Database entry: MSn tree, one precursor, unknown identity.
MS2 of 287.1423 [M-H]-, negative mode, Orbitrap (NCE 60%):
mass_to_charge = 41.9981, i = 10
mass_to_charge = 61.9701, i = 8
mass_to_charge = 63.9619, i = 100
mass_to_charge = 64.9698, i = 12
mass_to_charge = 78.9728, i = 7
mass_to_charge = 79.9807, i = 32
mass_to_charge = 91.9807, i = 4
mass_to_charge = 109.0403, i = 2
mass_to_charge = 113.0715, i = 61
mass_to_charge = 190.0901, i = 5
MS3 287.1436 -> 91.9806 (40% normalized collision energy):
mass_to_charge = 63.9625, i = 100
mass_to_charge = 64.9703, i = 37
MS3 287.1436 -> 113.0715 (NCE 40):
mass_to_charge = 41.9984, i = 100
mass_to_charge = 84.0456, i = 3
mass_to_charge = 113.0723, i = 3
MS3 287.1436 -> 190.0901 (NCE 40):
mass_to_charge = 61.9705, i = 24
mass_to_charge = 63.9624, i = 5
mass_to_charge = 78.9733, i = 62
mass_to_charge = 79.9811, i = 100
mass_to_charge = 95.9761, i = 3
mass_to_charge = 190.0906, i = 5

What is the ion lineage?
C13H23N2O3S- -(C12H21NO)-> CH2NO2S-
C13H23N2O3S- -(C8H14O2S)-> C5H9N2O-
C13H23N2O3S- -(C5H7NO)-> C8H16NO2S-
1. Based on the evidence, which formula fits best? C13H24N2O3S
2. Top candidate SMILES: O=C1CC(CNS(=O)(=O)CCC2CCCCC2)CN1
